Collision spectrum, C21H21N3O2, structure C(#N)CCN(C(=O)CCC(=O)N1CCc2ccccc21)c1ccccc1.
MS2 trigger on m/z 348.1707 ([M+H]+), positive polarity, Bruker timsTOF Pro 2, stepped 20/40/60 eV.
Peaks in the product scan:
mass/charge | height | ion
--- | --- | ---
77.0389 | 5 | C6H5+
104.0499 | 5 | C7H6N+
106.0658 | 4 | C7H8N+
118.0654 | 8 | C8H8N+
119.0370 | 5 | C7H5NO+
120.0449 | 10 | C7H6NO+
120.0813 | 11 | C8H10N+
128.0499 | 19 | C9H6N+
132.0812 | 12 | C9H10N+
146.0605 | 17 | C9H8NO+
147.0928 | 4 | C9H11N2+
173.0716 | 18 | C10H9N2O+
174.0919 | 17 | C11H12NO+
201.1029 | 11 | C12H13N2O+
202.0869 | 100 | C12H12NO2+
229.0977 | 94 | C13H13N2O2+
